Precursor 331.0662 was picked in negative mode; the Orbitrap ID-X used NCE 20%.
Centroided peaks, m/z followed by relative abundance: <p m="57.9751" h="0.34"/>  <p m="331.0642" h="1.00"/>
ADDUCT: [M-H]-
NEUTRAL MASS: 332.0732
CANDIDATE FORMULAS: C18H12N4OS (+0.9 ppm), C7H12ClF3N8O2 (+3.3 ppm), C14H18Cl2F4 (+3.9 ppm), C16H17N2O2PS (-4.1 ppm); 45 CHNOPSFCl formulas within 5 ppm
FORMULA: C18H12N4OS
PRECURSOR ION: C18H11N4OS-
SMILES: c1(-c2ccccc2)nc2[nH]c(=S)[nH]c(=O)c2nc1-c1ccccc1
NAME: SCR7 pyrazine
